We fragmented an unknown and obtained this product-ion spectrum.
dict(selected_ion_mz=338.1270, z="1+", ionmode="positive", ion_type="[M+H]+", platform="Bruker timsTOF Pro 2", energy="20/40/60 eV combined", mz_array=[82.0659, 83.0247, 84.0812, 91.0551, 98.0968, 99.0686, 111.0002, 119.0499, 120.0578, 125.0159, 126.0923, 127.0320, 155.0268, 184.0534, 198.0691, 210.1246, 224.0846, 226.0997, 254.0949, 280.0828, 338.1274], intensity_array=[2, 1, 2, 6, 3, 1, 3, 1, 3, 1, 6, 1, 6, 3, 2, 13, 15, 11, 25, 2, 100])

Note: [M+H]+ assumed; M = 338.1270 - 1.0073 = 337.1197 Da.
Taking C16H20ClN3O3 from the 59 candidates at 10 ppm (+1.2 ppm error, RDBE 8).
Here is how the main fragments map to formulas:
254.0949 C13H17ClNO2+, loss of C3H4N2O
226.0997 C12H17ClNO+, loss of C4H4N2O2
224.0846 C12H15ClNO+, loss of C4H6N2O2
210.1246 C10H16N3O2+, loss of C6H5ClO
155.0268 C8H8ClO+, loss of C8H13N3O2
126.0923 C7H12NO+, loss of C9H9ClN2O2
91.0551 C7H7+, loss of C9H14ClN3O3
Structure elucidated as CC1CN(CCOc2cccc(Cl)c2)CC(c2nc(C)no2)O1; its formula is C16H20ClN3O3.
